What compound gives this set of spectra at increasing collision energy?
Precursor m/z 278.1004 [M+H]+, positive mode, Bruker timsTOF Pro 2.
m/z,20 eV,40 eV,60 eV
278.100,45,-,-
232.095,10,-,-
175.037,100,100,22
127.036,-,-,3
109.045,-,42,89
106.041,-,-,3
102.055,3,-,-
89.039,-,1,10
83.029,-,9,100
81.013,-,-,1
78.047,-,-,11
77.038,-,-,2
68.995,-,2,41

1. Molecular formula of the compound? C12H14F3NO3
2. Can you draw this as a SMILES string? CC(C(=O)O)N(C)Cc1cccc(OC(F)(F)F)c1
3. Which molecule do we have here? 2-[methyl({[3-(trifluoromethoxy)phenyl]methyl})amino]propanoic acid
